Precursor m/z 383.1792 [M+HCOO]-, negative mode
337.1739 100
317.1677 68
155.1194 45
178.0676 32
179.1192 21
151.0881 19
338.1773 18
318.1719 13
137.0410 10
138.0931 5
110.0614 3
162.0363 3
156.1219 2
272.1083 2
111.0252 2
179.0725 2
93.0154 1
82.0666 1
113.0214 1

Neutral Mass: 338.1806
Candidate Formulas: C18H24F2N2O2 (+1.2 ppm), C21H26N2S (-2.0 ppm), C16H23F5N2 (+8.4 ppm), C17H32Cl2O2 (+9.1 ppm), C16H26N4O2S (+9.9 ppm); 35 CHNOPSFCl formulas within 10 ppm
Formula: C18H24F2N2O2
Fragments: 337.1739 C18H23F2N2O2-; 178.0676 C10H9FNO-; 155.1194 C8H15N2O-
Groups: amide, benzene ring, aryl fluoride
Name: 1-[3-(2,4-difluorophenyl)butanamido]-N-ethylcyclopentane-1-carboxamide
Smiles: CCNC(=O)C1(NC(=O)CC(C)c2ccc(F)cc2F)CCCC1
Instrument: Bruker timsTOF Pro 2
Collision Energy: 20/40/60 eV combined
Ccs: 186.7
